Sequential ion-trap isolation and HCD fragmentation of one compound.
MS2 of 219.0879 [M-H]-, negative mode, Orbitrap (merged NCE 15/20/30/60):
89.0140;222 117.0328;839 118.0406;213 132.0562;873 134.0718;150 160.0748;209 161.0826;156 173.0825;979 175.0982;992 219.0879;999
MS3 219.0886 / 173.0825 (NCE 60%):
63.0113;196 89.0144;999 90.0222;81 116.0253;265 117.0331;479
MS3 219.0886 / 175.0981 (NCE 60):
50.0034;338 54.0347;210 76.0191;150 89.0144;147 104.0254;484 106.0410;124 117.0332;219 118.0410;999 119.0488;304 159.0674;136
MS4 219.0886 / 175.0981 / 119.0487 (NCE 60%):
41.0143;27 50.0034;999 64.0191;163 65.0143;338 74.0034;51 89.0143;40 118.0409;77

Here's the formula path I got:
C10H11N4O2-, minus CH2O2 gives C9H9N4-
C10H11N4O2-, minus CO2 gives C9H11N4-
1. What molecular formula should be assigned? C10H12N4O2
2. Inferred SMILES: Cc1nn(C)cc1-c1ccn(CC(=O)O)n1
